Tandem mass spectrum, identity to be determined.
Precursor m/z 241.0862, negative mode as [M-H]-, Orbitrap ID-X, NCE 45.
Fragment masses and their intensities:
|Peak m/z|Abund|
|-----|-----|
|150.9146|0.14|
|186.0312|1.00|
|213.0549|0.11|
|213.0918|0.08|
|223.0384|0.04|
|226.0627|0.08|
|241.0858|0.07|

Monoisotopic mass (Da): 242.0943
What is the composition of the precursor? C15H13O3-
Which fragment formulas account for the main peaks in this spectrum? 226.0627 C14H10O3-, 213.0549 C13H9O3-, 186.0312 C11H6O3-
The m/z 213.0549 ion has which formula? C13H9O3-
Which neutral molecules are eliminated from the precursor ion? CH3 (a methyl radical) to 226.0627; C2H4 (ethylene) to 213.0549
What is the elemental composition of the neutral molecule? C15H14O3
Ring/double-bond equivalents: 9
What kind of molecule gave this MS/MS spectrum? Naphthalenes / Naphthoquinones
Structural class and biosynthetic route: Polyketides / Naphthalenes
What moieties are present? ketone, benzene ring, prenyl
Top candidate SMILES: CC(C)=CCC1=C(O)c2ccccc2C(=O)C1=O
Structure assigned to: lapachol
From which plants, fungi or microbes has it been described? Tabebuia rosea, Handroanthus impetiginosus, Tectona grandis, Newbouldia laevis, among others
